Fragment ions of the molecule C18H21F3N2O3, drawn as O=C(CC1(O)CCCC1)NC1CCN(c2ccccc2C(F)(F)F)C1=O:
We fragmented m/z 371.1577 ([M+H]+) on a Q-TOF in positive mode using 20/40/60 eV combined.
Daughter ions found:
TALL: 154.047 174.053 [C8H7F3N+] 245.091 [C13H13N2O3+] 353.148 [C18H20F3N2O2+]. MEDIUM: 81.071 [C6H9+] 109.066 127.036 205.078 208.058 225.084 335.137 [C18H18F3N2O+]. SHORT: 79.056 150.036 228.064 [C11H9F3NO+] 229.071 [C11H10F3NO+].
